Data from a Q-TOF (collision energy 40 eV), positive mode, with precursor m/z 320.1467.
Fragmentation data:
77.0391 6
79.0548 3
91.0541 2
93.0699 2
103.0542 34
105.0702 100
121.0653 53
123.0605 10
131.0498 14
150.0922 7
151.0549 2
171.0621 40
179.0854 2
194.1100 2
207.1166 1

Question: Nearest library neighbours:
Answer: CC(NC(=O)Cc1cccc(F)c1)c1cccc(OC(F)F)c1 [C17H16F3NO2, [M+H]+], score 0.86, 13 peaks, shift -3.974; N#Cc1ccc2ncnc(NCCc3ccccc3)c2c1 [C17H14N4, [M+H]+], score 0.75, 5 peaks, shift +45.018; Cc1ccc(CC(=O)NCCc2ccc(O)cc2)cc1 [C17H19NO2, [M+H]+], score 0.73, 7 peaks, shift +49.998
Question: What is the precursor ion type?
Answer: [M+H]+
Question: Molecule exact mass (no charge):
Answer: 319.1384
Question: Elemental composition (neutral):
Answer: C18H19F2NO2
Question: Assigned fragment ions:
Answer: 171.0621 C9H9F2O+, 123.0605 C8H8F+, 121.0653 C8H9O+, 105.0702 C8H9+, 103.0542 C8H7+, 77.0391 C6H5+
Question: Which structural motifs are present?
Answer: amide, benzene ring
Question: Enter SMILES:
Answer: Cc1ccccc1CC(=O)NC(C)c1cccc(OC(F)F)c1
